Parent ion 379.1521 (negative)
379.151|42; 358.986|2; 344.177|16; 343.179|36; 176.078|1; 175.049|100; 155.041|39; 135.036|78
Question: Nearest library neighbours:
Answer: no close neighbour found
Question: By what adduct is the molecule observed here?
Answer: [M+Cl]-
Question: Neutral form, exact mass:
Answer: 344.1824
Question: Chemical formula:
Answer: C16H23F3N4O
Question: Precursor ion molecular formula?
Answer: C16H23ClF3N4O-
Question: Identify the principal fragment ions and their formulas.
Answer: 175.049 C7H6F3N2-, 155.041 C7H5F2N2-, 135.036 C7H4FN2-
Question: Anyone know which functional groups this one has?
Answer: tertiary amine, urea, pyridine, trifluoromethyl
Question: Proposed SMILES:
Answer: Cc1cc(NC(=O)NCC2CCCCN(C)C2)cnc1C(F)(F)F
Question: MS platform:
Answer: Bruker timsTOF Pro 2
Question: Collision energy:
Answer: 20/40/60 eV combined
Question: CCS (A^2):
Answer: 193.0
